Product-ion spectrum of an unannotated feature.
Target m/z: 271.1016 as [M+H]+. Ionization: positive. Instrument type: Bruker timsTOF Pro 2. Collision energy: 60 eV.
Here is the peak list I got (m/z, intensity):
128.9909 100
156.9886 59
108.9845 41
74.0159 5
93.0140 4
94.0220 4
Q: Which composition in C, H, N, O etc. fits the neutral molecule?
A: C13H16ClFN2O
Q: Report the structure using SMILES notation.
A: NCC1CCN(C(=O)c2ccc(Cl)cc2F)CC1
